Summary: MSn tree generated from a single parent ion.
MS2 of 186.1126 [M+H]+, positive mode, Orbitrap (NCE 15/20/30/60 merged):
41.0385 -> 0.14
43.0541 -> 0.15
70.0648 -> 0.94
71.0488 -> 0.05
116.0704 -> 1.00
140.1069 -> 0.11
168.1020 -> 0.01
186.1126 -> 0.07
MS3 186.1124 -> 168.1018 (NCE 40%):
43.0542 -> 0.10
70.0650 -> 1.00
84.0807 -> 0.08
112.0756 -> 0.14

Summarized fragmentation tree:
C9H16NO3+ -(H2O)-> C9H14NO2+
{"formula": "C9H15NO3", "smiles": "CC(C)C(=O)N1CCCC1C(=O)O"}
